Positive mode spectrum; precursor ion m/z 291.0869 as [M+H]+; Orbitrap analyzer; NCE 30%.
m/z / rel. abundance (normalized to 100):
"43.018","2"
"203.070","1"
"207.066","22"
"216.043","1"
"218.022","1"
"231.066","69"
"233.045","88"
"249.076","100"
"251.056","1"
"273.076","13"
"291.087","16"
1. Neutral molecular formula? C15H14O6
2. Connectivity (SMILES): c1(O)c2c(cc3cc(O)cc(OC)c13)OC(C)(O)CC2=O
3. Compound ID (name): O8-Demethylfonsecin B
